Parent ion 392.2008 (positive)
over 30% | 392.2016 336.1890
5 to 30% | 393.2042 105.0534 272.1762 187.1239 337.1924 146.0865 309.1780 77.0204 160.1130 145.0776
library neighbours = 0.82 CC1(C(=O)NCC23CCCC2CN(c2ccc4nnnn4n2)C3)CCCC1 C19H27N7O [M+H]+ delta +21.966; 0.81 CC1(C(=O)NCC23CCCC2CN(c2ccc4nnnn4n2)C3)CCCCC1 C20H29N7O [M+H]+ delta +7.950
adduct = [M+H]+
formula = C18H23F2N7O
smiles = FC1(F)CC(C)(C(=O)NCC23CCCC2CN(c2ccc4nnnn4n2)C3)C1
instrument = Bruker timsTOF Pro 2
collision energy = 20/40/60 eV combined
ccs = 186.3
